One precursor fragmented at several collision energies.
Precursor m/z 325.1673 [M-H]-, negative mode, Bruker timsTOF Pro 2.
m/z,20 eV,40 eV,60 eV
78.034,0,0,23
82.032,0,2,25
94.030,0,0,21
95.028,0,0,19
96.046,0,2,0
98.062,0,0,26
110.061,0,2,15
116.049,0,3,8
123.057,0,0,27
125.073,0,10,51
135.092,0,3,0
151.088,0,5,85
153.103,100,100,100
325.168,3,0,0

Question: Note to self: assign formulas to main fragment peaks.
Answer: 153.103 C8H13N2O-, 151.088 C8H11N2O-, 125.073 C6H9N2O-, 123.057 C6H7N2O-, 110.061 C6H8NO-, 98.062 C5H8NO-, 94.030 C5H4NO-, 82.032 C4H4NO-
Question: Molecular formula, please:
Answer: C18H22N4O2
Question: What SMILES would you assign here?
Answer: N#Cc1cccc(CCNC(=O)N2CCCC2C(=O)NC2CC2)c1
Question: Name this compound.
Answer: N1-[2-(3-cyanophenyl)ethyl]-N2-cyclopropylpyrrolidine-1,2-dicarboxamide
